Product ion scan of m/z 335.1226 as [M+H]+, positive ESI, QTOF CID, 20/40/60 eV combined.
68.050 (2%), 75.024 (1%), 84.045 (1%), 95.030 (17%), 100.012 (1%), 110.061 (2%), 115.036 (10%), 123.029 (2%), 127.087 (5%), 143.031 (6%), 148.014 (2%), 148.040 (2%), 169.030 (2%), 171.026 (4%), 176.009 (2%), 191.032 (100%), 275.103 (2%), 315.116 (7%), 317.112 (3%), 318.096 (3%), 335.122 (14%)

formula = C14H17F3N2O4
precursor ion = C14H18F3N2O4+
smiles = CCc1occ(C(F)(F)F)c1C(=O)N1CC(O)C(CC(N)=O)C1
